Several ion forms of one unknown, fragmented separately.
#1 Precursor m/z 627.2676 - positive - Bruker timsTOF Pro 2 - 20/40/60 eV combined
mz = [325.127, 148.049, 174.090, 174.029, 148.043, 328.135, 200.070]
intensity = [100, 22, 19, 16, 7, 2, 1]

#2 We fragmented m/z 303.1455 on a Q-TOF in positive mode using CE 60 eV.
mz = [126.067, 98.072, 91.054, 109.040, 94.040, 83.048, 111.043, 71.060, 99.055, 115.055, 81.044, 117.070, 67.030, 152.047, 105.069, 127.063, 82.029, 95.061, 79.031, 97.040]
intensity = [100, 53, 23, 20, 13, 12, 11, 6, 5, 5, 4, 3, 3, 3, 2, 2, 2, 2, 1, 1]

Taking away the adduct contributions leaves 302.1392 from 627.2676 as [2M+Na]+, 302.1382 from 303.1455 as [M+H]+.
Formula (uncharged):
C15H18N4O3
Formula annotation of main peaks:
from the [M+H]+ precursor, 126.067 C5H8N3O+, 109.040 C5H5N2O+, 98.072 C4H8N3+, 94.040 C4H4N3+, 91.054 C7H7+
Elucidated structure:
Cn1ccnc(NC(=O)NC(CO)Cc2ccccc2)c1=O
